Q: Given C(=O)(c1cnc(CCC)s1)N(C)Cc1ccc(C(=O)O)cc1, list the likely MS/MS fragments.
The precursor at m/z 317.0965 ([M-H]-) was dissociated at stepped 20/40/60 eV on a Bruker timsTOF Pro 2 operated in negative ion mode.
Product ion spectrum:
strong (>30%): 125.0307 [C6H7NS-] 126.0386 [C6H8NS-] 273.1067 [C15H17N2OS-] 317.0965 [C16H17N2O3S-]
medium (5-30%): 182.0519 [C8H10N2OS-] 183.0592 [C8H11N2OS-] 187.0880 204.0480
